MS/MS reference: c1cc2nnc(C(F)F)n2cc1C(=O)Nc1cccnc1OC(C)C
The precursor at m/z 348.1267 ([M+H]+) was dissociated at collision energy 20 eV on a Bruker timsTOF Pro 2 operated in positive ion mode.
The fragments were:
196.032 (14)[C8H4F2N3O+] 286.075 (3)[C13H9FN5O2+] 288.070 (34)[C13H8F2N5O+] 306.080 (76)[C13H10F2N5O2+] 348.127 (100)[C16H16F2N5O2+]
